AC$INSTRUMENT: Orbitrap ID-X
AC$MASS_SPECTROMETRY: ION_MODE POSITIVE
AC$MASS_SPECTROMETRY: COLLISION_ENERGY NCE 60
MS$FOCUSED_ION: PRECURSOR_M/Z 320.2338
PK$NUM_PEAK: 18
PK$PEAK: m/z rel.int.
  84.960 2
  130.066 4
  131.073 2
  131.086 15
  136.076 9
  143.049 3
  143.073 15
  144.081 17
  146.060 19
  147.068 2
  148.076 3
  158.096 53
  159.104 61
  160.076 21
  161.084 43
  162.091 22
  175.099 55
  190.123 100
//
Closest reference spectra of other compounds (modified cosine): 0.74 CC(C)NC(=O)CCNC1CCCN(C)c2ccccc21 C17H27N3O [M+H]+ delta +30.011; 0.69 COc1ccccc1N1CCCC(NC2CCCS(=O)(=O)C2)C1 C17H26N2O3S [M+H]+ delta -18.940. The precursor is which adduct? [M+H]+. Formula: C18H29N3O2. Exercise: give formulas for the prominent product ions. 190.123 C12H16NO+, 175.099 C11H13NO+, 159.104 C11H13N+. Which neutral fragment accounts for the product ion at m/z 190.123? C6H14N2O. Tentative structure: COc1c(N)ccc2c1CCCC(N1CCN(CCO)CC1)C2.
